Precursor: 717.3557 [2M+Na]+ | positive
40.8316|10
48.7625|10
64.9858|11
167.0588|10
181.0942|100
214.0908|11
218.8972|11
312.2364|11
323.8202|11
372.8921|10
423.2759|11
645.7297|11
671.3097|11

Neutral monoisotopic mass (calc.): 347.1845
Q: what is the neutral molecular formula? C18H25N3O4
Structural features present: amide, alcohol, urea, benzene ring, pyrrolidine
Assigned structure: CNC(=O)CC1CN(C(=O)NCc2ccc3c(c2)CCOC3)CC1O
Instrument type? Bruker timsTOF Pro 2
Which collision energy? 60 eV
Collision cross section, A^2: 256.6
